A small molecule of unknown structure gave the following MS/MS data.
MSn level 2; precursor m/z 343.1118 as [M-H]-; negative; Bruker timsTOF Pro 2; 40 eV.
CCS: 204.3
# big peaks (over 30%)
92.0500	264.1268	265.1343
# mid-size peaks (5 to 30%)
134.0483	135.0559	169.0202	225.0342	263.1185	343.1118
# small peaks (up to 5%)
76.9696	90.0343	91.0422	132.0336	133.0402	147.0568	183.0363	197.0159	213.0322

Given [M-H]-, one obtains M = 343.1118 + 1.0073 = 344.1191 Da.
The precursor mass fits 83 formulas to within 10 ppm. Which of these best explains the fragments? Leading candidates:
C18H20N2O3S -1.1 ppm, 94%
C9H22FN6O3PS -1.4 ppm, 95%
C12H21N6O2PS +1.9 ppm, 96%
Equal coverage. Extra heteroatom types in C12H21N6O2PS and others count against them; C18H20N2O3S stands (-1.1 ppm, RDBE 10).
Which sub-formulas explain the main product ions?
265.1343 C17H17N2O-, loss of CH2O2S
264.1268 C17H16N2O-, loss of CH3O2S
263.1185 C17H15N2O-, loss of CH4O2S
225.0342 C9H9N2O3S-, loss of C9H10
169.0202 C7H7NO2S-, loss of C11H12NO
147.0568 C8H7N2O-, loss of C10H12O2S
135.0559 C7H7N2O-, loss of C11H12O2S
134.0483 C7H6N2O-, loss of C11H13O2S
92.0500 C6H6N-, loss of C12H13NO3S
Cleaved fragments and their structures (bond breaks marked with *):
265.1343 *Nc1ccc(C(=O)NCC2(c3ccccc3)CC2)cc1
264.1268 *Nc1ccc(C(=O)NCC2(c3ccccc3)CC2)cc1
263.1185 *Nc1ccc(C(=O)NCC2(c3ccccc3)CC2)cc1
225.0342 *CNC(=O)c1ccc(NS(C)(=O)=O)cc1
The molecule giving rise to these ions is CS(=O)(=O)Nc1ccc(C(=O)NCC2(c3ccccc3)CC2)cc1 (C18H20N2O3S).
